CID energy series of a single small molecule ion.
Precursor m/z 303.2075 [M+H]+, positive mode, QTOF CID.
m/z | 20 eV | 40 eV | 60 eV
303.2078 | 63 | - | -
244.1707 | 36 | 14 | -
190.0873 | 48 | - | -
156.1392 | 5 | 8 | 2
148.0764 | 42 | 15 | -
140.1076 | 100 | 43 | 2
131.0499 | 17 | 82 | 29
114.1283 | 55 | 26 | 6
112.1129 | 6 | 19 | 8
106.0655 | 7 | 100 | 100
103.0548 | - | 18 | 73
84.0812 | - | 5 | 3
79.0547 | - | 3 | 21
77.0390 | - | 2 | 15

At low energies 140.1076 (C8H14NO+) dominates the spectrum; 106.0655 (C7H8N+) does so at high energies.
1. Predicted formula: C18H26N2O2
2. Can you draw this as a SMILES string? CC(=O)NC(CC(=O)N1CCCCCCC1)c1ccccc1
